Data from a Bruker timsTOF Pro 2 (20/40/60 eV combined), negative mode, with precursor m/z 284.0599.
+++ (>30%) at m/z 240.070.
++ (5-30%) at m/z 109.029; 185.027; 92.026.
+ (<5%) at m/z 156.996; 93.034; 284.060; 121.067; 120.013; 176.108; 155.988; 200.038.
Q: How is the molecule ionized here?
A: [M-H]-
Q: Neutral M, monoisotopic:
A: 285.0671
Q: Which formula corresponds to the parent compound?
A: C12H15NO5S
Q: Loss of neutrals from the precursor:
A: CO2 (carbon dioxide) to 240.070
Q: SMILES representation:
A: S(=O)(=O)(c1cccc(OCC)c1)N1CC(C(=O)O)C1
